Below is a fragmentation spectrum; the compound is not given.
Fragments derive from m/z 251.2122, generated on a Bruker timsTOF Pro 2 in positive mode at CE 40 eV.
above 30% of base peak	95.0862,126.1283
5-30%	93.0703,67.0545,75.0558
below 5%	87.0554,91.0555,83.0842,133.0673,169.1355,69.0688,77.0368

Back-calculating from [M+H-H2O]+, 251.2122 + 17.0033 yields a neutral mass of 268.2155 Da.
Q: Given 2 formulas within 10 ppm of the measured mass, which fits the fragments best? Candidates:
C15H28N2O2 +1.5 ppm, 99%
C8H25FN8O +7.3 ppm, 36%
For C15H28N2O2, m/z 169.1355 corresponds to C9H17N2O+; C8H25FN8O offers no such fragment.
With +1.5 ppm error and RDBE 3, C15H28N2O2 fits the fragments better than the alternatives.
Main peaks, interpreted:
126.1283 C8H16N+, loss of C7H11NO
95.0862 C7H11+, loss of C8H16N2O
93.0703 C7H9+, loss of C8H18N2O
87.0554 C3H7N2O+, loss of C12H20
75.0558 C2H7N2O+, loss of C13H20
67.0545 C5H7+, loss of C10H20N2O
These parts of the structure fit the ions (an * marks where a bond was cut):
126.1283 *C1CCCCC1CN(*)C
95.0862 *CC1CCCCC1*
93.0703 *CC1CCCCC1*
87.0554 *CN(C)C(=O)N*
Conclusion: 3-(1-cyclobutylethyl)-1-[(2-hydroxycyclohexyl)methyl]-1-methylurea, C15H28N2O2, CC(NC(=O)N(C)CC1CCCCC1O)C1CCC1.
